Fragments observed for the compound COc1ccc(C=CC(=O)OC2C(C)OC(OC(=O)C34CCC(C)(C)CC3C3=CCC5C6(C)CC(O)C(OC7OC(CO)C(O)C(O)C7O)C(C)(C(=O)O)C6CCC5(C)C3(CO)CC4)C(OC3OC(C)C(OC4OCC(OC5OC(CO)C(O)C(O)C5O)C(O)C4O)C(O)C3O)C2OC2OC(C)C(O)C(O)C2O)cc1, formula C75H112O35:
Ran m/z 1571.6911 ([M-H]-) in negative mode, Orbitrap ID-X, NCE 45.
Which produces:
strong (>30%): 425.3087 177.0564 [C10H9O3-] 101.0246 [C4H5O3-]
